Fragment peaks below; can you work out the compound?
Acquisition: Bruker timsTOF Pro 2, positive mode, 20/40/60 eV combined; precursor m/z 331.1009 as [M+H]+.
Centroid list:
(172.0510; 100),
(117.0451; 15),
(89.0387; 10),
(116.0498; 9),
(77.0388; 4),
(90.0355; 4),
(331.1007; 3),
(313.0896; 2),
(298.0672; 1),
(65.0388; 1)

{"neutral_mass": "330.0928", "precursor_ion": "C16H13F2N4O2+", "fragments": "172.0510 C9H6N3O+, 77.0388 C6H5+", "diagnostic_ions": "77.0388 = phenyl", "formula": "C16H12F2N4O2", "rdbe": "12", "groups": "amide; methoxy; benzene ring; aryl fluoride", "smiles": "COc1c(F)cc(NC(=O)c2cnn(-c3ccccc3)n2)cc1F"}
